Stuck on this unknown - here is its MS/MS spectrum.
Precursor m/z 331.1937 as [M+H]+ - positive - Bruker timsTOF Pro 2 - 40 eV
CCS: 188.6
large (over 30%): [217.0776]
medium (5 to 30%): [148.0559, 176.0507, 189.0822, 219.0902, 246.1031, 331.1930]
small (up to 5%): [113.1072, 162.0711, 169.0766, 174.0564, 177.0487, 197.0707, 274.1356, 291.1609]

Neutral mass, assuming [M+H]+: 331.1937 - 1.0073 = 330.1864 Da.
Elemental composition C18H23FN4O (+2.5 ppm, RDBE 9), picked from 29 formulas within 10 ppm.
Product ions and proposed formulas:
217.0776 C12H10FN2O+, loss of C6H14N2
189.0822 C11H10FN2+, loss of C7H14N2O
176.0507 C10H7FNO+, loss of C8H17N3
148.0559 C9H7FN+, loss of C9H17N3O
Likely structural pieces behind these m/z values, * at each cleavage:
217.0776 *C(=O)c1ccc(-n2nc(C)cc2C)c(F)c1
189.0822 *c1ccc(-n2nc(C)cc2C)c(F)c1
Pretty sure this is Cc1cc(C)n(-c2ccc(C(=O)N3CC(C)NC(C)C3)cc2F)n1 - formula checks out as C18H23FN4O.
